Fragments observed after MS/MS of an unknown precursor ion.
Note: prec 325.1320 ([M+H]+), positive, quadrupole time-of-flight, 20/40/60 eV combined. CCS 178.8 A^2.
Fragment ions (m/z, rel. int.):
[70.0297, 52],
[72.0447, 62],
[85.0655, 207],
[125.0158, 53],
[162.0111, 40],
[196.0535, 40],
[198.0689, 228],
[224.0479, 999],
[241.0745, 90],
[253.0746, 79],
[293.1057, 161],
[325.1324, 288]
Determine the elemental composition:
C16H21ClN2O3
Suggested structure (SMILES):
C1COC(c2cccc(Cl)c2)CN1C(=O)NC1CC1(C)OC
